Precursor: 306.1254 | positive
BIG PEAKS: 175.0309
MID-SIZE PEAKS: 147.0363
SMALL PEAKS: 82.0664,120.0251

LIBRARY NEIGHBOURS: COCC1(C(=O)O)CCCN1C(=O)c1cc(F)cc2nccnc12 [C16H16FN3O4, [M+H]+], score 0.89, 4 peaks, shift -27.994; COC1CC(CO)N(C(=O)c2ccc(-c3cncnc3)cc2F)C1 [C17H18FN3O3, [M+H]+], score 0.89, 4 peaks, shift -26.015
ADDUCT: [M+H]+
FORMULA: C15H16FN3O3
RDBE: 9
SMILES: COC1CC(CO)N(C(=O)c2cc3nccnc3cc2F)C1
INSTRUMENT: Bruker timsTOF Pro 2
COLLISION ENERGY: 40 eV
CCS: 167.1
